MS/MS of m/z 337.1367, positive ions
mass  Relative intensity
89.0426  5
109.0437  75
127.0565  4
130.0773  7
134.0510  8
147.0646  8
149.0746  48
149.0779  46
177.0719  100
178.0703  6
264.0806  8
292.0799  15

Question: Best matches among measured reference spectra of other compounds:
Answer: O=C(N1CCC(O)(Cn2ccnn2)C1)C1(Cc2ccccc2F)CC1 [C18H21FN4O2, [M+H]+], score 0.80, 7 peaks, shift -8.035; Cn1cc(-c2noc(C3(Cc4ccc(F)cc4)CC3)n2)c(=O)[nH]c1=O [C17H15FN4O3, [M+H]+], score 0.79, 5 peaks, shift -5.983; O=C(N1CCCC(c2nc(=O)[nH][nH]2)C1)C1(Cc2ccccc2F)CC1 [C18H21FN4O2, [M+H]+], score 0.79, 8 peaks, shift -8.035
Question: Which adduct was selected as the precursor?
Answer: [M+H]+
Question: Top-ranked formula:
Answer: C17H21FN2O2S
Question: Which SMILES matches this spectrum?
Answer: C1CC1(Cc1ccccc1F)C(=O)N1CSCC1C(=O)N(C)C
Question: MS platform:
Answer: Bruker timsTOF Pro 2
Question: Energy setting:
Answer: stepped 20/40/60 eV
Question: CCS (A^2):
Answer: 167.4
